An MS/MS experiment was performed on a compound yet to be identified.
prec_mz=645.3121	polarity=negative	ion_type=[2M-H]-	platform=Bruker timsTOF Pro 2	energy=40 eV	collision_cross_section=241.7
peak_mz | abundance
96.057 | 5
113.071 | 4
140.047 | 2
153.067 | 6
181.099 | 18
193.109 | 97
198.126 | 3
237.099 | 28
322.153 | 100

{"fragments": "322.153 C14H20N5O4-, 237.099 C10H13N4O3-, 193.109 C9H13N4O-", "formula": "C14H21N5O4", "rdbe": "7", "groups": "carboxylic acid, amide, urea, pyrrolidine, pyrazole", "smiles": "CC(C)NC(=O)N1CCCC1C(=O)Nc1ccn(CC(=O)O)n1"}
